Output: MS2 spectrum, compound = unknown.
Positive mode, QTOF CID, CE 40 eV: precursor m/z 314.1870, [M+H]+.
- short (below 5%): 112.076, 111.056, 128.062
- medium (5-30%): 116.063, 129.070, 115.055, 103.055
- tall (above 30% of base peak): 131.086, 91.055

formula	C18H23N3O2
smiles	Cc1nnc(C2CN(CCC=Cc3ccccc3)CC(C)O2)o1
